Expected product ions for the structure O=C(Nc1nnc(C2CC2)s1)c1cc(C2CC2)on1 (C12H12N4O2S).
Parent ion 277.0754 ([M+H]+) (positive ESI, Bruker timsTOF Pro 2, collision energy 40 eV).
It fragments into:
[170.020,5], [168.023,100] C6H6N3OS+, [140.028,6] C5H6N3S+
[139.992,3] C4H2N3OS+, [136.040,6] C7H6NO2+, [125.017,13] C5H5N2S+
[100.981,5], [100.022,5], [85.970,3]
[84.986,3] C2HN2S+, [69.009,7], [68.050,4] C4H6N+
Collision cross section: 164.0
